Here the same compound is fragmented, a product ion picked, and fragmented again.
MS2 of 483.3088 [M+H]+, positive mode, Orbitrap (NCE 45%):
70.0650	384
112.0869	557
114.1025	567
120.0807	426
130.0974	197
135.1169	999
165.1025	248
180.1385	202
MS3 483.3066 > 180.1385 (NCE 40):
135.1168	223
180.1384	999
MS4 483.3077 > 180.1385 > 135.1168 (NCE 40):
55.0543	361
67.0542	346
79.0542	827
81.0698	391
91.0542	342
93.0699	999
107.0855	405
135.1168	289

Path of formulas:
C26H39N6O3+ -(C15H21N5O2)-> C11H18NO+ -(CH3NO)-> C10H15+
Question: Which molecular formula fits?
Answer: C26H38N6O3
Question: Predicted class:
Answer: Carboxylic acids and derivatives / Amino acids, peptides, and analogues
Question: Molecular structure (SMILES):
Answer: NC(=O)C(Cc1ccccc1)NC(=O)C(CCCN=C(N)N)NC(=O)C12CC3CC(CC(C3)C1)C2
